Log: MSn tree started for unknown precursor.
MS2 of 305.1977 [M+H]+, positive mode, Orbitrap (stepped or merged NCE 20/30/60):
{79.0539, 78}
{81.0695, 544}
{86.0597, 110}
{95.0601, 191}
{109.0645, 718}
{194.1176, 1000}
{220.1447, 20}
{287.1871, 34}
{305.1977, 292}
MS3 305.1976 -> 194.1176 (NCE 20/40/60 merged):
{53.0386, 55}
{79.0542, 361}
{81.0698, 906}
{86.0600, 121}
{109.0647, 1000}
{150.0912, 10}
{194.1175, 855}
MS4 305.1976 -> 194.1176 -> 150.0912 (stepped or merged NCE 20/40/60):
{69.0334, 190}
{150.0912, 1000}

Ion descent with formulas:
C16H25N4O2+ -(C5H9N3)-> C11H16NO2+ -(C2H4O)-> C9H12NO+
{"formula": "C16H24N4O2", "smiles": "c1nc(CNC(=O)C2CCCCC2N2CCCC2=O)cn1C"}
